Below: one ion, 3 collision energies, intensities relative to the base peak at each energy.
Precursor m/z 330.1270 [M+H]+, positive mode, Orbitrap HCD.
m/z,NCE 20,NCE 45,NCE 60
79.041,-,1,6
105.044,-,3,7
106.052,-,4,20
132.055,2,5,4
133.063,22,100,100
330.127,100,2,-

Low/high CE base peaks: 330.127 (C17H20N3O2S+) / 133.063 (C7H7N3+).
Main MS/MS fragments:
133.063 C7H7N3+
Elemental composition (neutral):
C17H19N3O2S
What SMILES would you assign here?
Cc1cc(C)c(C)c(S(=O)(=O)Nc2ccn3nccc3c2)c1C
